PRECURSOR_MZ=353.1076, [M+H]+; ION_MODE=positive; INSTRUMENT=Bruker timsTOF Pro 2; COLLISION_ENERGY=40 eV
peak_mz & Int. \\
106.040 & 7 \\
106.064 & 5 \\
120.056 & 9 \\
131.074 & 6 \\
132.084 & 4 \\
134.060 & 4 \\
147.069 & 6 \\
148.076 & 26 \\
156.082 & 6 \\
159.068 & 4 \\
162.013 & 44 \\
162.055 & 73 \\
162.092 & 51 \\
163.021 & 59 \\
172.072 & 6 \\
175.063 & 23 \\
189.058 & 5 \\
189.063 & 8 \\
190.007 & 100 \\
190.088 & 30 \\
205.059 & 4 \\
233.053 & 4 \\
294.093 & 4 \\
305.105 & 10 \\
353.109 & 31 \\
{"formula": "C18H16N4O2S", "smiles": "COc1cccc2c1N(C(=O)c1cnc(-c3ncccn3)s1)CCC2"}
